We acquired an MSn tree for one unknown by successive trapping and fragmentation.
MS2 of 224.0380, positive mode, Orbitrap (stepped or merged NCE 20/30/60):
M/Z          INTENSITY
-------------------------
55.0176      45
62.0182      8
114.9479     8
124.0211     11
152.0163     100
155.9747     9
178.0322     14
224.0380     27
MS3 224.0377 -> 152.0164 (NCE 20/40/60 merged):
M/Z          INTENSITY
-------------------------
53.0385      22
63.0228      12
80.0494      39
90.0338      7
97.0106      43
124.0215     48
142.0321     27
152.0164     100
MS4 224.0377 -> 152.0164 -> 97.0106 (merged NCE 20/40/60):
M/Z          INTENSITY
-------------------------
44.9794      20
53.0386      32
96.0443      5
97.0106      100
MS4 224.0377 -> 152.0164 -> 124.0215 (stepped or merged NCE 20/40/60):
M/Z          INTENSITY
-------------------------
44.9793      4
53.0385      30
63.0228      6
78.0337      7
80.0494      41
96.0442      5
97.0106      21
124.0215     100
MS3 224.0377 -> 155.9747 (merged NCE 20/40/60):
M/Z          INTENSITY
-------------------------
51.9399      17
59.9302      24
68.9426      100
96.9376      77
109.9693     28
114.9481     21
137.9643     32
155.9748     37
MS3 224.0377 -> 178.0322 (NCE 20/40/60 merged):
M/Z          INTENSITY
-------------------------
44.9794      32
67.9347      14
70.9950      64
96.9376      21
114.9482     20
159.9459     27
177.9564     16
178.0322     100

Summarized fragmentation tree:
C10H10NO3S+ -(C3H4O2)-> C7H6NOS+ -(C2HNO)-> C5H5S+
C10H10NO3S+ -(C3H4O2)-> C7H6NOS+ -(CO)-> C6H6NS+
C10H10NO3S+ -(CH2O2)-> C9H8NOS+
ADDUCT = [M+H]+
FORMULA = C10H9NO3S
NAME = 4-oxo-2,3,4,5-tetrahydro-1,5-benzothiazepine-7-carboxylic acid
SMILES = c12ccc(C(=O)O)cc1NC(=O)CCS2
